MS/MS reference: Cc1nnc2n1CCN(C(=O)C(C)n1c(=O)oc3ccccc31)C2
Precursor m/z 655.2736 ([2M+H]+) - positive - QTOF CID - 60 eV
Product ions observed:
+ (0-5%): 137.083; 138.091. ++ (5-30%): 139.099; 162.056; 310.130. +++ (30-100%): 328.142.
